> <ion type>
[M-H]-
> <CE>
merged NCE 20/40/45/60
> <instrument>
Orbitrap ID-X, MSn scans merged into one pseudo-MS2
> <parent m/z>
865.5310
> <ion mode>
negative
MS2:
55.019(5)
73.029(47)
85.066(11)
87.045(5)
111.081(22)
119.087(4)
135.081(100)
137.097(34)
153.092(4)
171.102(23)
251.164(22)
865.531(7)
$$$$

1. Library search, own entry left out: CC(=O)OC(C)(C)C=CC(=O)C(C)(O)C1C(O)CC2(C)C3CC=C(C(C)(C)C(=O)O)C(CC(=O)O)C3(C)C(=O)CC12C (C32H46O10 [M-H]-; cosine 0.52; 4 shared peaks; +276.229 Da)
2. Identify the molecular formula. C47H78O14
3. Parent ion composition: C47H77O14-
4. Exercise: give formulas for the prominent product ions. 251.164 C15H23O3-; 171.102 C9H15O3-; 137.097 C9H13O-; 135.081 C9H11O-; 111.081 C7H11O-; 87.045 C4H7O2-; 85.066 C5H9O-; 73.029 C3H5O2-
5. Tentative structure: COC1CCC(OC2CC(C3(C)CCC4(CC(O)C(C)C(C(C)C=C(C)C(=O)C(C)CC(C)C(=O)O)O4)O3)OC3(OC(C4OC(O)(CO)C(C)CC4C)CC3C)C2C)OC1C
6. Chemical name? Dianemycin
